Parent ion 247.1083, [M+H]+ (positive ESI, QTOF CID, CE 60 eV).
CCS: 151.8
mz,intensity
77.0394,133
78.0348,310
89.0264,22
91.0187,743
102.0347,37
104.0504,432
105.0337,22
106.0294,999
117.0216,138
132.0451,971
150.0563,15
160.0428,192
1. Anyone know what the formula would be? C13H14N2O3
2. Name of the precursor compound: 3-methyl-1-(2-methyl-1,3-benzoxazole-4-carbonyl)azetidin-3-ol
3. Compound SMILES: Cc1nc2c(C(=O)N3CC(C)(O)C3)cccc2o1
